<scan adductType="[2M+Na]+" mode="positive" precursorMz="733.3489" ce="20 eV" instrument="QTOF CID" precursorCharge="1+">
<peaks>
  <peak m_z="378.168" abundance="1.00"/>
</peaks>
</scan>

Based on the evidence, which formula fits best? C21H25NO4
Which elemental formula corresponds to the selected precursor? C42H50N2NaO8+
Major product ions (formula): 378.168 C21H25NNaO4+
